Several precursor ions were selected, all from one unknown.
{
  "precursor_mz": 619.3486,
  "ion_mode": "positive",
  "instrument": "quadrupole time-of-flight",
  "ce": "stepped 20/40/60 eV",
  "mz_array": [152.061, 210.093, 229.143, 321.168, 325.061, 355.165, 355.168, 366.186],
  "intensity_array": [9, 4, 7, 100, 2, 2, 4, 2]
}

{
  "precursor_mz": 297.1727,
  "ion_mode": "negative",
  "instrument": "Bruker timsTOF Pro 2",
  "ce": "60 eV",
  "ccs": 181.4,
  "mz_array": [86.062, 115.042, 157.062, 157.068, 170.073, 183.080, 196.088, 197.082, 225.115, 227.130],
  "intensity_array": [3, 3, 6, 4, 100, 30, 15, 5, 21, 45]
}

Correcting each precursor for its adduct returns 298.1797 from 619.3486 as [2M+Na]+; 298.1800 from 297.1727 as [M-H]-.
FORMULA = C17H22N4O
FRAGMENTS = from the [2M+Na]+ precursor, 321.168 C17H22N4NaO+
SMILES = CCCC(=O)N1CCC(c2nc(-c3ccccc3)n[nH]2)CC1
